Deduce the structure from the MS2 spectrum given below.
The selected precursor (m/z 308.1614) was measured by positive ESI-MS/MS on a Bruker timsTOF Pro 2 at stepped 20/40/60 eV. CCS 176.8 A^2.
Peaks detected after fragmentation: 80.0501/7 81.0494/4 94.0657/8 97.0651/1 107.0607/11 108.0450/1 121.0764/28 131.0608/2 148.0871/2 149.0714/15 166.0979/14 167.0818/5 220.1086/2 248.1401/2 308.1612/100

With [M+H]+ as the ion type, we get M = 308.1614 - 1.0073 = 307.1541.
22 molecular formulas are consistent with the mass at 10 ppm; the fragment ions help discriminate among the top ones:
C15H21N3O4 +3.0 ppm, 96%
C13H18FN7O -5.1 ppm, 87%
C9H22N7O3P +6.3 ppm, 78%
C15H22ClN5 -7.3 ppm, 86%
C10H19F2N7O2 -8.8 ppm, 78%
C15H21N3O4 is favoured by the fragmentation data (+3.0 ppm; RDBE 7).
Going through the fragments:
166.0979 C8H12N3O+, loss of C7H10O3
149.0714 C8H9N2O+, loss of C7H13NO3
121.0764 C7H9N2+, loss of C8H13NO4
107.0607 C6H7N2+, loss of C9H15NO4
94.0657 C6H8N+, loss of C9H14N2O4
80.0501 C5H6N+, loss of C10H16N2O4
The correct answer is rac-2-{3-[(1R,2R)-2-(1-methyl-1H-imidazol-5-yl)cyclopropaneamido]oxan-3-yl}acetic acid, C15H21N3O4, SMILES Cn1cncc1C1CC1C(=O)NC1(CC(=O)O)CCCOC1.
